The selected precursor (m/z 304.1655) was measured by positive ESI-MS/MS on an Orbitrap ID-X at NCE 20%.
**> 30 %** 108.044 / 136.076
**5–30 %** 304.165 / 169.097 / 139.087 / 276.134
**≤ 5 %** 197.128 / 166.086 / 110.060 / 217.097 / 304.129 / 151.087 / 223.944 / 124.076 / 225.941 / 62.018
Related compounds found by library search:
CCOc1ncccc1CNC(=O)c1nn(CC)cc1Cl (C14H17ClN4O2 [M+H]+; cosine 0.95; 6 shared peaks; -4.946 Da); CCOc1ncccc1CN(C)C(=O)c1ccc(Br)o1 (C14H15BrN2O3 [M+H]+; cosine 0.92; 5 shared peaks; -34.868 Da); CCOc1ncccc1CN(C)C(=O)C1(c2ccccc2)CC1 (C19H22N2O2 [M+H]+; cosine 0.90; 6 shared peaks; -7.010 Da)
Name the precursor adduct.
[M+H]+
Neutral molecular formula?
C16H21N3O3
Which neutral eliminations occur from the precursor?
C2H4 (ethylene) to 276.134
Identified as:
2-(3,5-DIMETHYL-1,2-OXAZOL-4-YL)-N-[(2-ETHOXYPYRIDIN-3-YL)METHYL]-N-METHYLACETAMIDE
Give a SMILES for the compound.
CCOc1ncccc1CN(C)C(=O)Cc1c(C)noc1C
